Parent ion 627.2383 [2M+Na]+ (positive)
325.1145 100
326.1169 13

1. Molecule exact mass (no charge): 302.1242
2. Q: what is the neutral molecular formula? C14H17F3N2O2
3. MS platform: Bruker timsTOF Pro 2
4. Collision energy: 20 eV
5. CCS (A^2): 231.2
